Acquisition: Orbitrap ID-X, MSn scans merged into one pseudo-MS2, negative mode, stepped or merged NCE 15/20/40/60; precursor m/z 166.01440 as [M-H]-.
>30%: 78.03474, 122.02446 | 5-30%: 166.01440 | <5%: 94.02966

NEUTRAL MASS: 167.0219
FORMULA: C7H5NO4
PRECURSOR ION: C7H4NO4-
NEUTRAL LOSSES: CO2 (carbon dioxide) to 122.02446
SMILES: O=C(O)c1cccnc1C(=O)O
NAME: quinolinic acid
